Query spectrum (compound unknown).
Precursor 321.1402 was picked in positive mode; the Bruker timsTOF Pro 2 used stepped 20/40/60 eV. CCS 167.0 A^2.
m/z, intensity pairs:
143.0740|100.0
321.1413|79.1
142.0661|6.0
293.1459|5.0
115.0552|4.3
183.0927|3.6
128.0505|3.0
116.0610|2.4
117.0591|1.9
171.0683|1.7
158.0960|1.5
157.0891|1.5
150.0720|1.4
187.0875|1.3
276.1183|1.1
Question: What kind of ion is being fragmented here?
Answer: [M+H]+
Question: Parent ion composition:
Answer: C20H18FN2O+
Question: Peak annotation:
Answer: 293.1459 C19H18FN2+
Question: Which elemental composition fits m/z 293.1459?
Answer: C19H18FN2+
Question: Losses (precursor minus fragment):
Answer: CO (carbon monoxide) to 293.1459
Question: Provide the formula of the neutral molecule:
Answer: C20H17FN2O
Question: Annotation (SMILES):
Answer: C1(c2cccc(F)c2)CC1NC(=O)c1cc(C)nc2ccccc12
